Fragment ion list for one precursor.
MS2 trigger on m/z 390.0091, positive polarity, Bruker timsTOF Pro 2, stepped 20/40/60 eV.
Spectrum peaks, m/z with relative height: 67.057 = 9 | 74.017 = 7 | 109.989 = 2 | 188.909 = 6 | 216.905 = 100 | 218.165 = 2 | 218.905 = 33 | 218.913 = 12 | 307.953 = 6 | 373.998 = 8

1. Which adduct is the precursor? [M+H]+
2. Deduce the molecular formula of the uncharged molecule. C15H17BrClNO4
3. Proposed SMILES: C(CN(C(=O)c1ccc(Br)cc1Cl)C1CCOCC1)C(=O)O
